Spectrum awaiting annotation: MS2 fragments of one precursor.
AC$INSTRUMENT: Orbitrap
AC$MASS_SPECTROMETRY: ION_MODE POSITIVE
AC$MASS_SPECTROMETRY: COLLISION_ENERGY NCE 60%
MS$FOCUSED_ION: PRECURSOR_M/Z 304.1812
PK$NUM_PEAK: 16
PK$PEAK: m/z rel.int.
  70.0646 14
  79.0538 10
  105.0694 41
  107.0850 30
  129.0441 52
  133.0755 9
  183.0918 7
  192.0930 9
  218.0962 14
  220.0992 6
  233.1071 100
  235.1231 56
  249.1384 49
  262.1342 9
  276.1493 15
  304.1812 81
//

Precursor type [M+H]+; M(neutral) = 304.1812 - 1.0073 = 303.1739 Da.
Note: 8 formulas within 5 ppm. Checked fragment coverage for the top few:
C20H21N3 +1.2 ppm, 100%
C12H22F5N3 +1.8 ppm, 62%
C17H22FN3O -2.5 ppm, 46%
C10H19F2N9 +2.6 ppm, 84%
C12H25N5O2S +3.4 ppm, 96%
Top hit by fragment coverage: C20H21N3 [+1.2 ppm, RDBE 12]
Fragment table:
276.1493 C18H18N3+, loss of ethylene (C2H4)
262.1342 C17H16N3+, loss of C3H6
235.1231 C16H15N2+, loss of C4H7N
233.1071 C16H13N2+, loss of pyrrolidine (C4H9N)
218.0962 C16H12N+, loss of C4H10N2
129.0441 C8H5N2+, loss of C12H17N
107.0850 C8H11+, loss of C12H11N3
105.0694 C8H9+, loss of C12H13N3
70.0646 C4H8N+, loss of C16H14N2; pyrrolinium (proline/pyrrolidine immonium)
Fragments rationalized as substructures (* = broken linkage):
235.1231 *c1nnc(-c2ccc(C)c(C)c2)c2ccccc12
233.1071 *c1nnc(-c2ccc(C)c(C)c2)c2ccccc12
129.0441 *c1nnc(*)c2ccccc12
107.0850 *c1ccc(C)c(C)c1
The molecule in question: 1-(3,4-dimethylphenyl)-4-(1-pyrrolidinyl)phthalazine (C20H21N3), SMILES C1CCCN1c1nnc(-c2ccc(C)c(C)c2)c2ccccc12.
